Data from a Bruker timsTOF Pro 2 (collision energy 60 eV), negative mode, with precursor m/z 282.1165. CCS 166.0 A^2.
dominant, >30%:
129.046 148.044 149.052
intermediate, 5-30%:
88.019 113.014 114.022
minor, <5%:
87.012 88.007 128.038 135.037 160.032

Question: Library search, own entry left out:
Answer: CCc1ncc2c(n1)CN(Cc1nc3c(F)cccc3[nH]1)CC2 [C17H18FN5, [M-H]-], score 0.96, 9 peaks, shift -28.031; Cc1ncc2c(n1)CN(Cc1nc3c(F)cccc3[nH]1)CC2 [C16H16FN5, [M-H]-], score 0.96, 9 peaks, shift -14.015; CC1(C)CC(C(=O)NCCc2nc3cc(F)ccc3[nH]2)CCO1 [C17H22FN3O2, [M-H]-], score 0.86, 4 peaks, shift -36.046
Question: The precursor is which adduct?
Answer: [M-H]-
Question: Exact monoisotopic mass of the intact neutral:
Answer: 283.1233
Question: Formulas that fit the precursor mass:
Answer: C15H14FN5 (+1.6 ppm), C12H15F2N5O (-2.4 ppm), C10H23ClN3O2P (+7.5 ppm), C10H20F2N3O2P (-8.3 ppm), C8H19FN5O3P (+10.0 ppm); 21 CHNOPSFCl formulas within 10 ppm
Question: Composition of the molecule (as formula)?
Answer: C15H14FN5
Question: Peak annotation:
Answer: 149.052 C8H6FN2-, 148.044 C8H5FN2-, 129.046 C8H5N2-
Question: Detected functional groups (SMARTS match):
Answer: tertiary amine, benzene ring, imidazole, pyrimidine, aryl fluoride
Question: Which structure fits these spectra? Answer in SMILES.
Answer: N1(Cc2nc3c(F)cccc3[nH]2)CCc2cncnc2C1
